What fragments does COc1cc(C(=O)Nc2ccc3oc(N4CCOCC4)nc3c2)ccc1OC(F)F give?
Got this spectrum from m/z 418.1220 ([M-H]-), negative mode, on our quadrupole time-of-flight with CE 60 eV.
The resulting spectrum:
strong (>30%): 158.0197 138.0127 352.0941 [C18H14N3O5-] 200.0466 [C10H6N3O2-] 90.0112
medium (5-30%): 108.0217 173.0395 118.0062
CCS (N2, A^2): 209.5
